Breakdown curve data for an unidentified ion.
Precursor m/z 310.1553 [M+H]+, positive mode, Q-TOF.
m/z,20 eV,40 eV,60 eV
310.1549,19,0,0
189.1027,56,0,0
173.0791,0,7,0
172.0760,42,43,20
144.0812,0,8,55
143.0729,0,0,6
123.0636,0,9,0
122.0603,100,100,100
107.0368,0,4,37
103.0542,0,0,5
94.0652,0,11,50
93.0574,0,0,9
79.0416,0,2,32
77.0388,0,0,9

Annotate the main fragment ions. 189.1027 C11H13N2O+; 172.0760 C11H10NO+; 144.0812 C10H10N+; 122.0603 C7H8NO+; 107.0368 C6H5NO+; 94.0652 C6H8N+; 79.0416 C5H5N+
Which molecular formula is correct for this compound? C18H19N3O2
What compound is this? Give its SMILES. CCc1[nH]ccc1C(=O)NCc1cc2ccccc2n(C)c1=O
What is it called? 2-ethyl-N-[(1-methyl-2-oxo-1,2-dihydroquinolin-3-yl)methyl]-1H-pyrrole-3-carboxamide
